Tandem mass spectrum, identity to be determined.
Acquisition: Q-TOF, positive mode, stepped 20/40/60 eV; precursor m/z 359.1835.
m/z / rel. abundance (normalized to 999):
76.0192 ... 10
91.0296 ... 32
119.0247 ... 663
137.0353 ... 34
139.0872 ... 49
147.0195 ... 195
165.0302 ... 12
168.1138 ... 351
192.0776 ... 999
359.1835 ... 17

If [M+H]+ is correct, the neutral compound is 359.1835 - 1.0073 = 358.1762 Da.
62 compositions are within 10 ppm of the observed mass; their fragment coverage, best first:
C14H23FN6O4 -0.7 ppm, 100%
C17H22N6O3 +2.5 ppm, 100%
C12H23ClN10O +4.9 ppm, 100%
C11H23N10O2P +5.4 ppm, 100%
Parsimony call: C17H22N6O3 (+2.5 ppm, RDBE 10) beats C14H23FN6O4, which covers the fragments equally but needs more heteroatom kinds.
Major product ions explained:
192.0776 C9H10N3O2+, loss of C8H13N3O
168.1138 C8H14N3O+, loss of C9H9N3O2
147.0195 C7H3N2O2+, loss of C10H20N4O
139.0872 C7H11N2O+, loss of C10H12N4O2
137.0353 C6H5N2O2+, loss of C11H18N4O
119.0247 C6H3N2O+, loss of C11H20N4O2
91.0296 C5H3N2+, loss of C12H20N4O3
Putative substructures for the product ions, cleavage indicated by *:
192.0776 *C(=O)Nc1ccnc(C(=O)N(C)C)c1
168.1138 *N1CCCC(c2nc(C)no2)C1
147.0195 *C(=O)Nc1ccnc(C(*)=O)c1
91.0296 *Nc1ccnc(*)c1
These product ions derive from Cc1noc(C2CCCN(C(=O)Nc3ccnc(C(=O)N(C)C)c3)C2)n1, molecular formula C17H22N6O3.
